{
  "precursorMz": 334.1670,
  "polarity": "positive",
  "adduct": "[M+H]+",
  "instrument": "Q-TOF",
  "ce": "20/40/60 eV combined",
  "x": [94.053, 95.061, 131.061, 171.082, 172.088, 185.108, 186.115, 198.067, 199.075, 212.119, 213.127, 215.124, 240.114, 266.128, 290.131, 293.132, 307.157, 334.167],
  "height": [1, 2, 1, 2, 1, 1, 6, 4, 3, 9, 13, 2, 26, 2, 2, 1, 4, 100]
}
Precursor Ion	C19H20N5O+
Formula	C19H19N5O
Smiles	Cc1nnccc1C(=O)Nc1ccc(-c2cn3c(n2)CCCC3)cc1
Name	N-(4-{5H,6H,7H,8H-imidazo[1,2-a]pyridin-2-yl}phenyl)-3-methylpyridazine-4-carboxamide
